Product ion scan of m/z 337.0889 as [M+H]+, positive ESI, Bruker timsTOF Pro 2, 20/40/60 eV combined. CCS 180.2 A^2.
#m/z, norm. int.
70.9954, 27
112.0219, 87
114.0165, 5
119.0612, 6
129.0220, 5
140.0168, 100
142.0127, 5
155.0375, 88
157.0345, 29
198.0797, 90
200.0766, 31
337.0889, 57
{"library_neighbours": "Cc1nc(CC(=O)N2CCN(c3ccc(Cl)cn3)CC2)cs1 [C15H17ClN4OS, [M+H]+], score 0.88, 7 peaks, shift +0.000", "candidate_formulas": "C10H14F2N6O3S (0.0 ppm), C15H17ClN4OS (+1.4 ppm), C16H15F2N2O2P (-6.8 ppm), C12H17FN2O6S (+7.4 ppm), C11H21N4O2PS2 (-8.1 ppm); 102 CHNOPSFCl formulas within 10 ppm", "formula": "C15H17ClN4OS", "smiles": "Cc1nc(CC(=O)N2CCN(c3ncccc3Cl)CC2)cs1"}
